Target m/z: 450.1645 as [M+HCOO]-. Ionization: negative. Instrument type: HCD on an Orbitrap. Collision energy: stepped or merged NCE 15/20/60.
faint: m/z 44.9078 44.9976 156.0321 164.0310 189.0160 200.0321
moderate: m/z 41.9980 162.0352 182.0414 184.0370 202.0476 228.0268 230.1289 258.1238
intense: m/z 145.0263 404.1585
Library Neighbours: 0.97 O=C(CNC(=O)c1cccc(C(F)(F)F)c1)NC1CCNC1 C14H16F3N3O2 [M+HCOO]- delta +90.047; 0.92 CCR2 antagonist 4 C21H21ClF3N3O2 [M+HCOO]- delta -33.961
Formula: C21H22F3N3O2
Fragments: 404.1585 C21H21F3N3O2-; 258.1238 C14H16N3O2-; 230.1289 C13H16N3O-; 41.9980 CNO-
Neutral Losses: CH2O2 (formic acid from the adduct) to 404.1585
Groups: amide; tertiary amine; benzene ring; pyrrolidine; trifluoromethyl
Smiles: c1(C(=O)NCC(=O)NC2CCN(Cc3ccccc3)C2)cccc(C(F)(F)F)c1
